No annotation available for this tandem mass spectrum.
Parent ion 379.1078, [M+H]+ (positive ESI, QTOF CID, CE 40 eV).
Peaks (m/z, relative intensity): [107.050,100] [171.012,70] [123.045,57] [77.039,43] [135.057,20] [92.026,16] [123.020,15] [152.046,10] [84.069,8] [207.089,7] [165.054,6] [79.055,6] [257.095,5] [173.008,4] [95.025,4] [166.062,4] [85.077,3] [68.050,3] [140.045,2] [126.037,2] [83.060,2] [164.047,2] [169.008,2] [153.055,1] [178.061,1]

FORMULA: C16H18N4O5S
SMILES: c1cc(S(=O)(=O)N2CCN(C(=O)c3ccc(=O)[nH]n3)CC2)ccc1OC
NAME: 6-[4-(4-methoxybenzenesulfonyl)piperazine-1-carbonyl]-2,3-dihydropyridazin-3-one
